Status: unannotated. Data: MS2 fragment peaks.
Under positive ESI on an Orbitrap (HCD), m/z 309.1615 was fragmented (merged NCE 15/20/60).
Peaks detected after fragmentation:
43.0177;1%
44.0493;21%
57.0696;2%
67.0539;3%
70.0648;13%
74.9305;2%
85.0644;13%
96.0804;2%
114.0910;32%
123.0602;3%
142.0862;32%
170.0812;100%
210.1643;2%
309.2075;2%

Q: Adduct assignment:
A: [M+H]+
Q: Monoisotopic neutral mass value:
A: 308.1536
Q: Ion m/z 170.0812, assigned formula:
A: C8H12NO3+
Q: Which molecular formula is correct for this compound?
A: C16H21FN2O3
Q: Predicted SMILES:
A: C1CCCN(CC(=O)NCc2ccc(C)c(F)c2)C(=O)C1O
